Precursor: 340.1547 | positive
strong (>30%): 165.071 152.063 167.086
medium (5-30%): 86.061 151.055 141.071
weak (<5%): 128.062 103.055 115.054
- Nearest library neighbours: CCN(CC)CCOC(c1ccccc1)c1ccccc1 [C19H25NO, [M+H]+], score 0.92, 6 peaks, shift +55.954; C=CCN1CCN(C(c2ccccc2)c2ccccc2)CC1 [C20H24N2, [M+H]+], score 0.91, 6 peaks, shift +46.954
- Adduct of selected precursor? [M+H]+
- what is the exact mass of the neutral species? 339.1471
- Formula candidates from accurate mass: C20H21NO4 (+1.1 ppm), C18H20F3NO2 (+8.3 ppm), C8H18F5N7O2 (+9.5 ppm); 47 CHNOPSFCl formulas within 10 ppm
- Molecular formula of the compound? C20H21NO4
- How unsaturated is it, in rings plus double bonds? 11
- Which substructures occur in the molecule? carboxylic acid, amide, benzene ring, morpholine
- What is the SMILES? O=C(O)C1COCCN1C(=O)CC(c1ccccc1)c1ccccc1
- Instrument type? Bruker timsTOF Pro 2
- Which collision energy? 60 eV
- Collision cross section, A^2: 179.5
